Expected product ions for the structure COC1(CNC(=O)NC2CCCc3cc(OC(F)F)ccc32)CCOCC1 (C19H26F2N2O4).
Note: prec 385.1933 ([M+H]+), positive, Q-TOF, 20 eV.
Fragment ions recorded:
97.0659; 0.08
114.0921; 0.14
127.0875; 0.12
139.0878; 0.02
146.1186; 0.10
157.0980; 1.00
197.0779; 0.92
353.1677; 0.82
385.1941; 0.17
Ion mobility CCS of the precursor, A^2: 183.8
